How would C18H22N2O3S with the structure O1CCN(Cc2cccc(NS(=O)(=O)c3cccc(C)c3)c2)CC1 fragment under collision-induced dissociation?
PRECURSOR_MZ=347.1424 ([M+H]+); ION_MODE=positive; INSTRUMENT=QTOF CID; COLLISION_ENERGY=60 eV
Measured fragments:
high (>30%): 78.046 [C6H6+], 180.081
mid (5-30%): 77.039 [C6H5+], 91.054 [C7H7+], 154.077, 178.078, 179.083, 194.097
Collision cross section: 183.1
